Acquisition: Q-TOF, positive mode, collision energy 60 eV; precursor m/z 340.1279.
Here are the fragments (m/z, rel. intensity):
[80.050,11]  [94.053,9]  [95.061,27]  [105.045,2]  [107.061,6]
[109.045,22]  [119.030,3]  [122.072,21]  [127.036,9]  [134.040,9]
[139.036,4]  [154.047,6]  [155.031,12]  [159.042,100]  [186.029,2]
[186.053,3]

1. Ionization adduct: [M+H]+
2. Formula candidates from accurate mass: C16H16F3N3O2 (+3.4 ppm), C8H21ClF3N7S (-4.0 ppm), C10H21F4N3O3S (-9.9 ppm); 62 CHNOPSFCl formulas within 10 ppm
3. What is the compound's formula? C16H16F3N3O2
4. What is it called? 1-{3H,4H,5H,6H,7H-imidazo[4,5-c]pyridin-5-yl}-2-methoxy-2-[2-(trifluoromethyl)phenyl]ethan-1-one
5. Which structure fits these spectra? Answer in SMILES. COC(C(=O)N1CCc2nc[nH]c2C1)c1ccccc1C(F)(F)F
